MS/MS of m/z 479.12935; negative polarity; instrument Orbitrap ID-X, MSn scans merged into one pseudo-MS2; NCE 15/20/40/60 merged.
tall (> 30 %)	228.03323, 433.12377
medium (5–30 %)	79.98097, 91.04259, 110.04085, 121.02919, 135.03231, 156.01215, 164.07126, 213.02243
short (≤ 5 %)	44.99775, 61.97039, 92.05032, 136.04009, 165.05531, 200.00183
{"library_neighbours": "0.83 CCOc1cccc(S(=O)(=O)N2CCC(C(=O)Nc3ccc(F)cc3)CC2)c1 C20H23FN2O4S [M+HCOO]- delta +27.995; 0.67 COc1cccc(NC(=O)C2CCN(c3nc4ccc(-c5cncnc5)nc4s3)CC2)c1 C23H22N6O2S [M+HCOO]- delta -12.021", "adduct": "[M+HCOO]-", "formula": "C21H23FN2O5S", "fragments": "433.12377 C21H22FN2O5S-, 228.03323 C9H10NO4S-, 213.02243 C9H9O4S-, 156.01215 C6H6NO2S-, 121.02919 C7H5O2-, 110.04085 C6H5FN-, 91.04259 C6H5N-, 79.98097 H2NO2S-", "smiles": "c1cc(F)ccc1NC(=O)C1CCN(S(=O)(=O)c2cccc(C(=O)OCC)c2)CC1"}
